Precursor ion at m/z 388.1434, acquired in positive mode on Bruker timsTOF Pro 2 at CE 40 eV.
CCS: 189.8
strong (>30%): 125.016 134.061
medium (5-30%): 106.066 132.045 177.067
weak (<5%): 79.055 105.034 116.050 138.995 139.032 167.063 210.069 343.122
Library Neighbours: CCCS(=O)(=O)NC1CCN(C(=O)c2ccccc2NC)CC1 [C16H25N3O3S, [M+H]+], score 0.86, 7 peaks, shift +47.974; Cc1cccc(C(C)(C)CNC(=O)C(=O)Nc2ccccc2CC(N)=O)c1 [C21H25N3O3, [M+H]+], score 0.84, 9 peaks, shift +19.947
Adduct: [M+H]+
Candidate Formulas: C18H27ClNO4P (-1.3 ppm), C20H22ClN3O3 (+3.0 ppm), C20H22ClF4N (-4.0 ppm), C15H20ClF2N7O (-6.4 ppm), C16H18FN9S (-7.4 ppm); 113 CHNOPSFCl formulas within 10 ppm
Formula: C20H22ClN3O3
Diagnostic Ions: 125.016 = chlorobenzyl
Smiles: CC(C)(CNC(=O)C(=O)Nc1ccccc1CC(N)=O)c1cccc(Cl)c1
